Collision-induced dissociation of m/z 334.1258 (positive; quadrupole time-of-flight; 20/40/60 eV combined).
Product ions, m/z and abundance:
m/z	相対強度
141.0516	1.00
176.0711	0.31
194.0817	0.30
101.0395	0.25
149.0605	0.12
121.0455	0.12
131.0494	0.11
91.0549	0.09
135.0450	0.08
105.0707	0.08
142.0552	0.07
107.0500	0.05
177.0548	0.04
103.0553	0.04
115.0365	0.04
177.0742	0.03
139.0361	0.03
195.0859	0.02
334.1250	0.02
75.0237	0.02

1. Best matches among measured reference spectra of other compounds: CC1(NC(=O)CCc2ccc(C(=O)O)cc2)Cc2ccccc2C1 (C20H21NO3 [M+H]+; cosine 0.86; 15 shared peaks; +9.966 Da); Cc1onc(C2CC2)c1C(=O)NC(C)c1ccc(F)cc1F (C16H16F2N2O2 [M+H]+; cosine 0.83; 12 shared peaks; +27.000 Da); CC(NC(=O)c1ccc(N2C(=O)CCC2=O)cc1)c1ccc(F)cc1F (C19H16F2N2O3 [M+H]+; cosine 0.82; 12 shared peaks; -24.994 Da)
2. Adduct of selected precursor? [M+H]+
3. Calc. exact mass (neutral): 333.1176
4. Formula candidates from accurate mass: C9H20FN3O9 (+0.5 ppm), C11H17F2N7OS (+0.6 ppm), C18H17F2NO3 (+2.6 ppm), C12H19N3O8 (+3.9 ppm), C21H16FNO2 (+6.1 ppm); 62 CHNOPSFCl formulas within 10 ppm
5. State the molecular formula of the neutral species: C18H17F2NO3
6. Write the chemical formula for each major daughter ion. 194.0817 C10H12NO3+, 177.0548 C10H9O3+, 176.0711 C10H10NO2+, 141.0516 C8H7F2+, 131.0494 C9H7O+, 115.0365 C6H5F2+
7. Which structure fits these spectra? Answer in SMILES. CC(NC(=O)CCc1ccc(C(=O)O)cc1)c1ccc(F)c(F)c1
8. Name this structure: 4-(2-{[1-(3,4-difluorophenyl)ethyl]carbamoyl}ethyl)benzoic acid
